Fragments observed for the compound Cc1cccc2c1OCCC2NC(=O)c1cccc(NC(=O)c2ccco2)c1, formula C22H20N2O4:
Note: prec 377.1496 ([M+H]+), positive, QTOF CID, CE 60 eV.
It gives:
S above 30% of base peak: 91.055 [C7H7+] 119.086 [C9H11+] 147.081 [C10H11O+]
M 5-30%: 95.014 [C5H3O2+] 103.055 [C8H7+] 117.071 [C9H9+] 132.057 [C9H8O+]
CCS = 196.8
